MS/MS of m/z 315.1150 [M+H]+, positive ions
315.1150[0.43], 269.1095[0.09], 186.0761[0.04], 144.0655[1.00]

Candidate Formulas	C14H16F2N2O4 (-0.3 ppm), C11H23ClN2O4S (+3.2 ppm), C14H20Cl2N4 (+3.9 ppm); 26 CHNOPSFCl formulas within 5 ppm
Formula	C14H16F2N2O4
Fragments	269.1095 C13H15F2N2O2+, 186.0761 C8H12NO4+, 144.0655 C6H10NO3+
Smiles	O=C(CC(C(=O)O)N1CCOCC1)Nc1ccc(F)cc1F
Name	4-((2,4-difluorophenyl)amino)-2-morpholino-4-oxobutanoic acid
Instrument	Orbitrap ID-X
Collision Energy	NCE 20
